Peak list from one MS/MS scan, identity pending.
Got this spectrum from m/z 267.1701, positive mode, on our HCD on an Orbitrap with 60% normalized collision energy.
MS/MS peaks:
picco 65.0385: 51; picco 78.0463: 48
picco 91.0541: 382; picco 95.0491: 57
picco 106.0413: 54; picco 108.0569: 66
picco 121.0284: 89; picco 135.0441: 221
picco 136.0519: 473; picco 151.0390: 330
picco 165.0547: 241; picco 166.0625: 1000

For [M+H]+ the neutral molecule weighs 267.1701 - 1.0073 = 266.1628.
Accurate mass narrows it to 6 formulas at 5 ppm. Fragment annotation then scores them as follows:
C12H24F2N2S 0.0 ppm, 52%
C14H22N2O3 -0.8 ppm, 100%
C9H23ClN6O +2.4 ppm, 0%
C7H19FN8O2 +5.0 ppm, 29%
Assigning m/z 136.0519 as C8H8O2+ works for C14H22N2O3; the same peak has no subformula in C12H24F2N2S.
C14H22N2O3 (-0.8 ppm, RDBE 5) gives the best fit to the product ions.
Sub-formulas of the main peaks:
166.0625 C9H10O3+, loss of C5H13N2
165.0547 C9H9O3+, loss of C5H14N2
151.0390 C8H7O3+, loss of C6H16N2
136.0519 C8H8O2+, loss of C6H15N2O
91.0541 C7H7+, loss of C7H16N2O3; benzyl/tropylium
Matched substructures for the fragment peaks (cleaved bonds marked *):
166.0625 *c1ccc(OC)c(OC)c1OC
165.0547 *c1ccc(OC)c(OC)c1OC
Molecule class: Phenylmethylamines
These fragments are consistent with Trimetazidine, C14H22N2O3 (COc1ccc(CN2CCNCC2)c(OC)c1OC).
